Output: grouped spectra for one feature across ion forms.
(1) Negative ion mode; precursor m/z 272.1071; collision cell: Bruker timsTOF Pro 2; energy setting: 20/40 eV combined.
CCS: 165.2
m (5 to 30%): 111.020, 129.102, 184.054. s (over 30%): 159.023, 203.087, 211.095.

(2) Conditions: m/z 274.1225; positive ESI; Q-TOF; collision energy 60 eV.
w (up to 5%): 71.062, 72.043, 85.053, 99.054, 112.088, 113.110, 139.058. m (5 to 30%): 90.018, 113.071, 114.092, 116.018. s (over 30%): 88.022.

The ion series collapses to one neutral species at 273.1144 from 272.1071 as [M-H]-, 273.1152 from 274.1225 as [M+H]+.
{"formula": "C11H19N3O3S", "fragments": "from the [M+H]+ precursor, 116.018 C4H6NOS+, 114.092 C6H12NO+, 113.071 C5H9N2O+, 88.022 C3H6NS+", "smiles": "CC(C)C(=O)NCCNC(=O)CN1CSCC1=O", "name": "2-methyl-N-{2-[2-(4-oxo-1,3-thiazolidin-3-yl)acetamido]ethyl}propanamide"}
